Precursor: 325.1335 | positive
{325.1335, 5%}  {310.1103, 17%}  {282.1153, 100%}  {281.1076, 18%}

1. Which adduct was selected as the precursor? [M+H]+
2. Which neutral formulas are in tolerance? C22H16N2O (-0.1 ppm), C11H21FN4O4S (-1.6 ppm), C16H21ClF4 (-1.8 ppm), C12H22F2N4S2 (+2.6 ppm), C19H17FN2O2 (-3.6 ppm); 24 CHNOPSFCl formulas within 5 ppm
3. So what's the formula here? C22H16N2O
4. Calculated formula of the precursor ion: C22H17N2O+
5. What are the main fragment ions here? 310.1103 C21H14N2O+; 282.1153 C20H14N2+; 281.1076 C20H13N2+
6. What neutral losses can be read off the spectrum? CH3 (a methyl radical) to 310.1103
7. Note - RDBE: 16
8. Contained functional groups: methoxy, benzene ring, pyridine, indole
9. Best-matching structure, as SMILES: COc1ccc2[nH]c3c(-c4cccc5ccccc45)nccc3c2c1
10. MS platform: Orbitrap ID-X
11. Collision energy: NCE 60%
